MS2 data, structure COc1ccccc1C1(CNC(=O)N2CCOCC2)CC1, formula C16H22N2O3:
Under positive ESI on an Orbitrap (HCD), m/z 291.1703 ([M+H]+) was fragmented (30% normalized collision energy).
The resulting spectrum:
| ProductMz | I |
| --- | --- |
| 42.0339 | 20 |
| 70.0286 | 339 |
| 88.0756 | 322 |
| 91.0541 | 72 |
| 105.0698 | 58 |
| 107.0491 | 29 |
| 114.0549 | 1000 |
| 119.0491 | 70 |
| 131.0817 | 105 |
| 133.0648 | 50 |
| 146.0726 | 46 |
| 161.0961 | 864 |
| 204.1023 | 55 |
